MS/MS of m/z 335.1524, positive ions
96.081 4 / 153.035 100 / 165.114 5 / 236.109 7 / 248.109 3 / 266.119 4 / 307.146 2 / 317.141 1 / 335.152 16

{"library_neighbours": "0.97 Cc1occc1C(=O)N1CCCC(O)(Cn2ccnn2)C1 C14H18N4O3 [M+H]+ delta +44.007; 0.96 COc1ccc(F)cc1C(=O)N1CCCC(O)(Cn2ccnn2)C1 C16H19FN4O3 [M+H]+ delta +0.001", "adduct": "[M+H]+", "formula": "C16H19FN4O3", "fragments": "266.119 C14H17FNO3+, 248.109 C14H15FNO2+, 236.109 C13H15FNO2+, 153.035 C8H6FO2+, 96.081 C6H10N+", "smiles": "COc1ccc(C(=O)N2CCCC(O)(Cn3ccnn3)C2)cc1F", "instrument": "Bruker timsTOF Pro 2", "collision_energy": "20 eV", "ccs": "175.8"}
